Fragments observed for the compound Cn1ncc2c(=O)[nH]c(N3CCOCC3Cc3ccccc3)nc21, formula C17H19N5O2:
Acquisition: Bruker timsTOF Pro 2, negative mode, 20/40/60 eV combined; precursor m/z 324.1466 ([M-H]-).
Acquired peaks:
tall [> 30 %]: 190.074 [C8H8N5O-]; 324.147 [C17H18N5O2-] | medium [5–30 %]: 133.066 [C9H9O-]; 175.050 | short [≤ 5 %]: 174.042 [C7H4N5O-]; 131.051 [C9H7O-]; 148.052; 164.057 [C6H6N5O-]
